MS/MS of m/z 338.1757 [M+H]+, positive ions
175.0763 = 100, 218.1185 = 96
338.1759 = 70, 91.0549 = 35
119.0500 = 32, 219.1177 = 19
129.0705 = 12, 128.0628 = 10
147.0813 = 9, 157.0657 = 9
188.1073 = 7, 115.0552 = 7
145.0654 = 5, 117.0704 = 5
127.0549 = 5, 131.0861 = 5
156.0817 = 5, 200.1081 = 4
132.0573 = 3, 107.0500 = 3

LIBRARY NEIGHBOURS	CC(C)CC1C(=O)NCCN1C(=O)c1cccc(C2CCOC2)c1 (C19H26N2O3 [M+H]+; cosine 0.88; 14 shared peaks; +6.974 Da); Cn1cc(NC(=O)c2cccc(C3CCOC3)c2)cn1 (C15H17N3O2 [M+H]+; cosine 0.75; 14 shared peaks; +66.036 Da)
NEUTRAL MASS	337.1678
FORMULA	C21H23NO3
FRAGMENTS	218.1185 C13H16NO2+; 175.0763 C11H11O2+; 129.0705 C10H9+; 119.0500 C8H7O+; 91.0549 C7H7+
SMILES	c1ccc(C2CCOC2)cc1C(=O)N1CCOCC1c1ccccc1
INSTRUMENT	Bruker timsTOF Pro 2
COLLISION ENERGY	stepped 20/40/60 eV
CCS	181.6
